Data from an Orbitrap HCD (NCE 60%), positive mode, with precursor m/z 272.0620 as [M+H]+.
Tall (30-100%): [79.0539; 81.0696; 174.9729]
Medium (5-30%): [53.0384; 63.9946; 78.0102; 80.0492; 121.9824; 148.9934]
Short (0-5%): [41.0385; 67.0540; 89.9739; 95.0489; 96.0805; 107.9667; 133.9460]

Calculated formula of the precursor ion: C11H15ClN3OS+
Fragment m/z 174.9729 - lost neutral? C6H11N
Candidate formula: C11H14ClN3OS
Q: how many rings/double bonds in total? 6
2D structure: Cc1nsc(NC(=O)N2CC3CCCC32)c1Cl
